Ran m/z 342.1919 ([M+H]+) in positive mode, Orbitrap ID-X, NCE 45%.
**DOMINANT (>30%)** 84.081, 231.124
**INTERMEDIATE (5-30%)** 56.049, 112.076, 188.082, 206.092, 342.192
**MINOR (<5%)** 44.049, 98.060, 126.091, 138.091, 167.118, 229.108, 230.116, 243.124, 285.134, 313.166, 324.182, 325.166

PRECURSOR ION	C18H24N5O2+
DIAGNOSTIC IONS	84.081 = tetrahydropyridinium (piperidine type)
FORMULA	C18H23N5O2
RDBE	10
GROUPS	amide, methoxy, secondary amine, benzene ring, piperidine
SMILES	COc1ccc(-c2nnc3n2CCN(C(=O)C2CCCNC2)C3)cc1
NAME	3-[3-(4-METHOXYPHENYL)-5H,6H,7H,8H-[1,2,4]TRIAZOLO[4,3-A]PYRAZINE-7-CARBONYL]PIPERIDINE
